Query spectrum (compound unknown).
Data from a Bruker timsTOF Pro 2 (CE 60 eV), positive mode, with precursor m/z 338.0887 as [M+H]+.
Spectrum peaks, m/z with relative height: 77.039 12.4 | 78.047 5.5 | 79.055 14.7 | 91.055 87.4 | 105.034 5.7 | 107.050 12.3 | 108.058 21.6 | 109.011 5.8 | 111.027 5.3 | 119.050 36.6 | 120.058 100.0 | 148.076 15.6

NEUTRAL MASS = 337.0806
DIAGNOSTIC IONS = 77.039 = phenyl
FORMULA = C16H19NO3S2
SMILES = CS(=O)(=O)c1cccc(OCCN2CCc3sccc3C2)c1
